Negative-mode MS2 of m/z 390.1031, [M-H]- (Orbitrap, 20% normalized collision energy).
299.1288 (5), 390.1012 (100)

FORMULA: C20H17N5O2S
GROUPS: aniline nitrogen; sulfonamide; benzene ring
SMILES: Nc1ccc(Nc2nc3ccccc3nc2NS(=O)(=O)c2ccccc2)cc1
